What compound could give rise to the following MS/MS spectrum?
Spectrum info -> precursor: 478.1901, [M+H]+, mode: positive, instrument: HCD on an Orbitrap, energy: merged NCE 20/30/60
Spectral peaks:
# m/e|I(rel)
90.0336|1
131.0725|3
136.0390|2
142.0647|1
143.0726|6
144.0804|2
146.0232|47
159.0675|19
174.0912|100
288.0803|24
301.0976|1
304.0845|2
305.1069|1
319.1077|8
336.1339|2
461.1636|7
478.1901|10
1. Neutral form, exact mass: 477.1835
2. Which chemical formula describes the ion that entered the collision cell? C25H28N5O3S+
3. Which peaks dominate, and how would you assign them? 461.1636 C25H25N4O3S+; 319.1077 C19H15N2O3+; 288.0803 C14H14N3O2S+; 174.0912 C11H12NO+; 146.0232 C8H4NO2+
4. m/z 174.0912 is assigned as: C11H12NO+
5. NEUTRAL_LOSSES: H3N (ammonia) to 461.1636
6. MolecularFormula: C25H27N5O3S
7. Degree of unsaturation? 15
8. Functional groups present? amide, methoxy, benzene ring, indole
9. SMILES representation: COc1ccc2[nH]cc(CCNC(=O)c3cccc(NC(=O)c4nnc(CC(C)C)s4)c3)c2c1
10. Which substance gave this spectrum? N-(3-{[2-(5-METHOXY-1H-INDOL-3-YL)ETHYL]CARBAMOYL}PHENYL)-5-(2-METHYLPROPYL)-1,3,4-THIADIAZOLE-2-CARBOXAMIDE
